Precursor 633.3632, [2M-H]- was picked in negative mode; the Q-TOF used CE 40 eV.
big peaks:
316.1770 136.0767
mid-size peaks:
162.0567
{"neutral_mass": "317.1852", "formula": "C16H23N5O2", "fragments": "316.1770 C16H22N5O2-, 162.0567 C9H8NO2-, 136.0767 C8H10NO-", "name": "3-{1-[2-(dimethylamino)ethyl]-1H-pyrazol-3-yl}-1-[(1S)-1-(3-hydroxyphenyl)ethyl]urea", "smiles": "CC(NC(=O)Nc1ccn(CCN(C)C)n1)c1cccc(O)c1"}
